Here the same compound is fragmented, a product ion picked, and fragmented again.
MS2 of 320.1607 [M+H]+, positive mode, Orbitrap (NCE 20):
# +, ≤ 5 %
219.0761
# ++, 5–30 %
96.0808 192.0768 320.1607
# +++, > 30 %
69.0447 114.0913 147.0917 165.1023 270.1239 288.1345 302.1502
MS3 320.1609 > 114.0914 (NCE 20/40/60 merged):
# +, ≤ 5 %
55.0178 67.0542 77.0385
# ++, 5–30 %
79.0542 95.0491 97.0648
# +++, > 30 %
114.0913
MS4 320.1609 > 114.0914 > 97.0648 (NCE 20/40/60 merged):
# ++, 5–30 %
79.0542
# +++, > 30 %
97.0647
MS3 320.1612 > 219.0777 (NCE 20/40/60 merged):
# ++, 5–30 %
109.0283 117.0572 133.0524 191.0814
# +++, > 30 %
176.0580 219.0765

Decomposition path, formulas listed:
C16H22N3O4+ -(C10H10N2O3)-> C6H12NO+ -(H3N)-> C6H9O+
FORMULA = C16H21N3O4
SMILES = COCc1ccoc1C(=O)NC1CC(Cn2cccn2)CC1O
